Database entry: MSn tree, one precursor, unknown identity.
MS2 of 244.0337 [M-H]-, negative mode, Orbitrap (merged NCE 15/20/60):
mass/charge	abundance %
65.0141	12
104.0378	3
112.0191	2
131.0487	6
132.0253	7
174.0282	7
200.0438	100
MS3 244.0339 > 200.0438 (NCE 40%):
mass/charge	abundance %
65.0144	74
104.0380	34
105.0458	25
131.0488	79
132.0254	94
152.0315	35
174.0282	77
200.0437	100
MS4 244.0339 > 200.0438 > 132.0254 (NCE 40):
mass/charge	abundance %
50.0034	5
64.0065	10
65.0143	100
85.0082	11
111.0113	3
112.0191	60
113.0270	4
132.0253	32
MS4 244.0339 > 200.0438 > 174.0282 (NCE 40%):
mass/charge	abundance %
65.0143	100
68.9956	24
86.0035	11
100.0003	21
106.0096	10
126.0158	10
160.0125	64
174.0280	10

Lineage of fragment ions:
C9H5F3N3O2- -(CO2)-> C8H5F3N3- -(C2H2)-> C6H3F3N3-
Neutral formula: C9H6F3N3O2
Inferred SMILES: Cc1cc(C(=O)O)n2nc(C(F)(F)F)cc2n1
